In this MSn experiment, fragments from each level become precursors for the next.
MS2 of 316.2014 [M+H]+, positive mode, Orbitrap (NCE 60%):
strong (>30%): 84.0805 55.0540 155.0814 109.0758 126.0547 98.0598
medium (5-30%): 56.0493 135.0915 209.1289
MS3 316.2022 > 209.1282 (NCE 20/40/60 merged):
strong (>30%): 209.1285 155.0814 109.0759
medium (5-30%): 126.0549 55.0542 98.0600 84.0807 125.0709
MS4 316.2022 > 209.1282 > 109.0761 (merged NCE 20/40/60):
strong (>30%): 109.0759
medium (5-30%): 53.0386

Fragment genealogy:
C18H26N3O2+ -(C7H9N)-> C11H17N2O2+ -(C5H8O2)-> C6H9N2+
FORMULA: C18H25N3O2
SMILES: CN(c1ccccc1)C1CCN(C(=O)C2CCNC(=O)C2)CC1
